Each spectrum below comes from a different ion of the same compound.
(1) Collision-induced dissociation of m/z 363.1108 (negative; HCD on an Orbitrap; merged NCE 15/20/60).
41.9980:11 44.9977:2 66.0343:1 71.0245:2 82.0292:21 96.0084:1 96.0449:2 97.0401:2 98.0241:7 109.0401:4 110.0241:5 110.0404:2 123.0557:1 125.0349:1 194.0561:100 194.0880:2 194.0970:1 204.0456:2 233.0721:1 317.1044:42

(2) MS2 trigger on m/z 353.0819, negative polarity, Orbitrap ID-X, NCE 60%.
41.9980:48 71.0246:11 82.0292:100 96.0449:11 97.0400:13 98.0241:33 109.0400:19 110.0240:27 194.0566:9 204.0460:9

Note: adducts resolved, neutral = 318.1126 from 363.1108 as [M+HCOO]-; 318.1125 from 353.0819 as [M+Cl]-.
Question: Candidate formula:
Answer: C15H15FN4O3
Question: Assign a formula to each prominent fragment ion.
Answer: from the [M+Cl]- precursor, 98.0241 C4H4NO2-; 96.0449 C5H6NO-; 82.0292 C4H4NO-; 71.0246 C2H3N2O-; 41.9980 CNO-
Question: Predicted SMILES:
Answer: Cc1noc(CNC(=O)C2CC(=O)N(c3ccc(F)cc3)C2)n1
